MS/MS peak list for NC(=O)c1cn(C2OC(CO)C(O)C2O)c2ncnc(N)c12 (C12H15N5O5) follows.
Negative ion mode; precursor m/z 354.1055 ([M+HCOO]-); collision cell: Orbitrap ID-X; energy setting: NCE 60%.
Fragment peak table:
strong (>30%): 176.0569
medium (5-30%): 133.0513 159.0305
weak (<5%): 44.9977
